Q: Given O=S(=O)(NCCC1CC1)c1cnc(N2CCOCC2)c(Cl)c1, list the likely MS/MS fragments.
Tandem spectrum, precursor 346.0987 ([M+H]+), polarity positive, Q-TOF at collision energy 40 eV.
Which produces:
ms2 = [
    (86.061,70),
    (105.046,5),
    (111.996,6),
    (114.012,11),
    (127.007,11),
    (129.022,12),
    (140.015,25),
    (141.023,100),
    (145.017,4),
    (156.010,14),
    (157.017,50),
    (190.969,5),
    (196.077,10),
    (204.984,64),
    (213.080,10),
    (290.037,74)
]
Collision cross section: 183.1
